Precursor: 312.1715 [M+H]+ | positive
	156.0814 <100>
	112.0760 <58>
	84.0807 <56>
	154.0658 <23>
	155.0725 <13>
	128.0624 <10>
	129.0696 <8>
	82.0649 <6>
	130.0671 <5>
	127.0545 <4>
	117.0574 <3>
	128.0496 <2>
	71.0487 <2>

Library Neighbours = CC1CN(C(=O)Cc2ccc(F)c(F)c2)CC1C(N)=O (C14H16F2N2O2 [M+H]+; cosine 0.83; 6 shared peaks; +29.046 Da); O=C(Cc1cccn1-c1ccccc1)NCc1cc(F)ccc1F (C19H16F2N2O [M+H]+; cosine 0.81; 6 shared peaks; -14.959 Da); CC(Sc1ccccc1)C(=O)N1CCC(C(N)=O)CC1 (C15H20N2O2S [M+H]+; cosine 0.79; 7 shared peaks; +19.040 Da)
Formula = C18H21N3O2
Precursor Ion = C18H22N3O2+
Smiles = CN1C(=O)CCCC1C(=O)NCCc1cccc2cccnc12
Instrument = Bruker timsTOF Pro 2
Collision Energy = 60 eV
Ccs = 176.3
